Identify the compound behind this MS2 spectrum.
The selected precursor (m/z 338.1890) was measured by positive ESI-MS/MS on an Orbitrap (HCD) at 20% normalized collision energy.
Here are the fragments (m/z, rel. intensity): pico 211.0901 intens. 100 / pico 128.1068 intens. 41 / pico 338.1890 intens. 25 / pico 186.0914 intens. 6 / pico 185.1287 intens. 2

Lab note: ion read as [M+H]+, so M = 338.1890 - 1.0073 = 337.1817 Da.
5 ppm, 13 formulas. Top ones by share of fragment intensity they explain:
C15H29FNO4P -0.3 ppm, 95%
C17H27N3O2S -2.0 ppm, 100%
C10H24FN9OS +2.6 ppm, 100%
Parsimony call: C17H27N3O2S (-2.0 ppm, RDBE 6) beats C10H24FN9OS, which covers the fragments equally but needs more heteroatom kinds.
So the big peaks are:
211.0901 C10H15N2OS+, loss of C7H13NO
128.1068 C7H14NO+, loss of C10H14N2OS
Substructures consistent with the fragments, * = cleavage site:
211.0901 *C(=O)NCCc1csc(C(C)(C)C)n1
128.1068 *N1CCC2(CCO2)CC1
The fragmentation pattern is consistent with CC(C)(C)c1nc(CCNC(=O)N2CCC3(CCO3)CC2)cs1, formula C17H27N3O2S.
